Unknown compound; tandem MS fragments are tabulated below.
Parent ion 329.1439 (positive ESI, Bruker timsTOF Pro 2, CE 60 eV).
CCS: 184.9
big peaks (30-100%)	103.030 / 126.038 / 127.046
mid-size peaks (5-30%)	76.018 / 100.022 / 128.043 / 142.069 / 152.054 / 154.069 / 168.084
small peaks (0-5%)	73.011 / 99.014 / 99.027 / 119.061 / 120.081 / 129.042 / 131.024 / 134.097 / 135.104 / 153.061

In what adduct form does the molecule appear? [M+H]+. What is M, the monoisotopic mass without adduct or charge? 328.1358. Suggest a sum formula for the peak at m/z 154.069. C8H12NS+. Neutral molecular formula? C17H20N4OS. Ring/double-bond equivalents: 10. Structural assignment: Cc1nc(C(C)C)sc1C(C)N(C)C(=O)c1ccc(C#N)cn1.
